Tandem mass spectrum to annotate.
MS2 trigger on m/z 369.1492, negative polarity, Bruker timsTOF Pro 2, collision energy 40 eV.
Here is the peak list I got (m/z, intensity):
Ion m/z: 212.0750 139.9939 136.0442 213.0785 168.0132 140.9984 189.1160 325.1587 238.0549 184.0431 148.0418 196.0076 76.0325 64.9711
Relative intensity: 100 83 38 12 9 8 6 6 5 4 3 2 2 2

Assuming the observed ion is [M-H]-, M is 369.1492 + 1.0073 = 370.1565 Da.
Even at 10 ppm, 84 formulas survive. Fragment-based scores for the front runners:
C17H26N2O5S +0.6 ppm, 97%
C10H26N8O3S2 -1.2 ppm, 91%
C16H24FN4O3P -1.4 ppm, 97%
C11H27N6O4PS +3.4 ppm, 93%
Coverage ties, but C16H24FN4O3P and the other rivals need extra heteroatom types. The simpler C17H26N2O5S is right (+0.6 ppm; RDBE 6).
Diagnostic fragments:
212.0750 C10H14NO2S-, loss of C7H11NO3
189.1160 C12H15NO-, loss of C5H10NO4S
168.0132 C7H6NO2S-, loss of C10H19NO3
139.9939 C6H4O2S-, loss of C11H21N2O3
136.0442 C4H10NO2S-, loss of C13H15NO3
Correct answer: CCN(CC)S(=O)(=O)c1ccc(C(=O)NC(C(=O)O)C(C)(C)C)cc1 with formula C17H26N2O5S
